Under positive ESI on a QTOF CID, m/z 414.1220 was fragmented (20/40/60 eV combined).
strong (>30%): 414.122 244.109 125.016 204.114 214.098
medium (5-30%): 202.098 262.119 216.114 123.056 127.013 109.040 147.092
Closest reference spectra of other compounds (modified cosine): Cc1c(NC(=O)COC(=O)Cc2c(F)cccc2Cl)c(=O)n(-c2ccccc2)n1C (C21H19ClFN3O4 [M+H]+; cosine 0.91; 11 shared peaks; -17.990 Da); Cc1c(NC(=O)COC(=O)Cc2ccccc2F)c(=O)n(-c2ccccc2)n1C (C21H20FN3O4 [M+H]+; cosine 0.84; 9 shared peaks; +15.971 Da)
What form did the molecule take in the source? [M+H]+
Give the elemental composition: C21H20ClN3O4
Formula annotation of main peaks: 244.109 C13H14N3O2+, 214.098 C12H12N3O+, 204.114 C11H14N3O+, 202.098 C11H12N3O+, 125.016 C7H6Cl+
List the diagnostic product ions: 125.016 = chlorobenzyl
Which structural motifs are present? ester, amide, benzene ring, pyrazole, aryl chloride
State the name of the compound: [(1,5-dimethyl-3-oxo-2-phenyl-2,3-dihydro-1H-pyrazol-4-yl)carbamoyl]methyl 2-(4-chlorophenyl)acetate
SMILES: Cc1c(NC(=O)COC(=O)Cc2ccc(Cl)cc2)c(=O)n(-c2ccccc2)n1C
